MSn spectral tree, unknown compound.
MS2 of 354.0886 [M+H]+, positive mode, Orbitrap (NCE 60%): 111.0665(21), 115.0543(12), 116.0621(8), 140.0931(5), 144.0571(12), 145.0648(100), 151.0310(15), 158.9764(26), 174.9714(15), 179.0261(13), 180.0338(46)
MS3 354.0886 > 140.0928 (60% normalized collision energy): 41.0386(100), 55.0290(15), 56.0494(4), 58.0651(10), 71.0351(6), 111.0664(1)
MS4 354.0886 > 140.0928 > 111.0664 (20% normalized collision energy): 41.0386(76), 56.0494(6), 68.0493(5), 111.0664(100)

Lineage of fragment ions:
C15H18Cl2N5O+ -(C10H8Cl2O)-> C5H10N5+ -(CH3N)-> C4H7N4+
Formula: C15H17Cl2N5O
Smiles: Clc1ccc2c(c1Cl)OCCCC2NCc1nnnn1C1CC1
